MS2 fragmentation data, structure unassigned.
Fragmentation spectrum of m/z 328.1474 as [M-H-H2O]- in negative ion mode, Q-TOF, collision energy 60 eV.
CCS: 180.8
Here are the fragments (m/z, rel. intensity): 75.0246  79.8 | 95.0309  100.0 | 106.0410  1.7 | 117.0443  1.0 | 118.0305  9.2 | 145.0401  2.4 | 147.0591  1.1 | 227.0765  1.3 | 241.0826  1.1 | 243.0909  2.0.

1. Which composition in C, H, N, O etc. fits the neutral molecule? C18H22FN3O3
2. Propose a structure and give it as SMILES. C(C(=O)N(C)Cc1ccc(C)o1)N(C)C(C(N)=O)c1cccc(F)c1
